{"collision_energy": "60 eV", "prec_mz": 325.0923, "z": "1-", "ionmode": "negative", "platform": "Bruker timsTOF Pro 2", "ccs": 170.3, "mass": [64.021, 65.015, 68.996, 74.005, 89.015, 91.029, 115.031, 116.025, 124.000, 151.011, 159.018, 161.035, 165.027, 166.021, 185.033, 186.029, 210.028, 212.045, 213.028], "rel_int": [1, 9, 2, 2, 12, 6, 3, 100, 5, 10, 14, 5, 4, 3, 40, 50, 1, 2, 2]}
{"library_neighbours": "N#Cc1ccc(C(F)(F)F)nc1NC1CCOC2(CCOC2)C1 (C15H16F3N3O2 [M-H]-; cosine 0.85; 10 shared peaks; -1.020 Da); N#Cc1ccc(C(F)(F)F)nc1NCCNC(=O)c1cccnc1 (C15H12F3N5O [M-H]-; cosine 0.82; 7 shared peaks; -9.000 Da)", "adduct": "[M-H]-", "neutral_mass": "326.0991", "formula": "C14H13F3N4O2", "fragments": "186.029 C7H3F3N3-; 185.033 C8H4F3N2-; 116.025 C6H2N3-", "name": "2-{[2,5-dioxo-1-(propan-2-yl)pyrrolidin-3-yl]amino}-6-(trifluoromethyl)pyridine-3-carbonitrile", "smiles": "CC(C)N1C(=O)CC(Nc2nc(C(F)(F)F)ccc2C#N)C1=O"}
